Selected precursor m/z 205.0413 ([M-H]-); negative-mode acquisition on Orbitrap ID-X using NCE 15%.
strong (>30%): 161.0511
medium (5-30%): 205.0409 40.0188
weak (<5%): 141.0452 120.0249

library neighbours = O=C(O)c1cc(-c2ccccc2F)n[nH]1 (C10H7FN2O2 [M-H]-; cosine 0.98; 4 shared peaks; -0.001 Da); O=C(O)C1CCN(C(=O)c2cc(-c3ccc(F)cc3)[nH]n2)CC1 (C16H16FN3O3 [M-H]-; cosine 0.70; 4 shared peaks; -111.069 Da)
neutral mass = 206.0492
formula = C10H7FN2O2
fragments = 161.0511 C9H6FN2-
groups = carboxylic acid; benzene ring; pyrazole; aryl fluoride
smiles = O=C(O)c1cc(-c2ccc(F)cc2)n[nH]1
